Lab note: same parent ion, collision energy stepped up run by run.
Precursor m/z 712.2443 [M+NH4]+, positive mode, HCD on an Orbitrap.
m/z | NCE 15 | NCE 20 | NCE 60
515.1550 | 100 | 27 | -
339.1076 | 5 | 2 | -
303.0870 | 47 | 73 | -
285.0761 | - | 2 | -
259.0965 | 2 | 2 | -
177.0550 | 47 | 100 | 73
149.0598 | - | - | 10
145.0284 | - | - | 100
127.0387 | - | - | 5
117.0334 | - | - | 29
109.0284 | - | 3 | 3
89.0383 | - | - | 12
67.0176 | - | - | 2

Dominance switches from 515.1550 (C26H27O11+) to 145.0284 (C9H5O2+) across the collision energy range.
FORMULA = C32H38O17
CLASS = Phenylpropanoids and polyketides > Cinnamic acids and derivatives > Hydroxycinnamic acids and derivatives
SMILES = COc1cc(C=CC(=O)OCC2OC(CO)(OC3OC(CO)C(O)C(O)C3O)C(OC(=O)C=Cc3ccc(O)c(OC)c3)C2O)ccc1O
NAME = helonioside A
MAIN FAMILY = Smilacaceae
